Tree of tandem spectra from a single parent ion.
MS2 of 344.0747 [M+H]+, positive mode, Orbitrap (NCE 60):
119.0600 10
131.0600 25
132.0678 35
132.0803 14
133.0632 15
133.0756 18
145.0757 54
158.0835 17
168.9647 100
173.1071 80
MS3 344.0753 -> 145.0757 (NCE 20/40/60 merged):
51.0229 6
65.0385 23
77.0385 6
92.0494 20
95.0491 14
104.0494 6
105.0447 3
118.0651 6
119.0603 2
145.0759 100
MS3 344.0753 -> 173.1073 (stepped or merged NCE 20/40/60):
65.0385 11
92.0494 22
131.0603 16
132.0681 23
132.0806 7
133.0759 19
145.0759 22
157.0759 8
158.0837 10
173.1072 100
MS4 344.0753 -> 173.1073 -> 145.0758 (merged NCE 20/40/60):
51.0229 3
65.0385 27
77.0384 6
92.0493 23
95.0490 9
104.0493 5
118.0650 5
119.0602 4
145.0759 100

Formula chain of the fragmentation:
C17H19BrN3+ -(C8H10BrN)-> C9H9N2+
C17H19BrN3+ -(C6H6BrN)-> C11H13N2+ -(C2H4)-> C9H9N2+
formula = C17H18BrN3
smiles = c1cc(Br)ccc1NCc1nc2ccccc2n1CCC
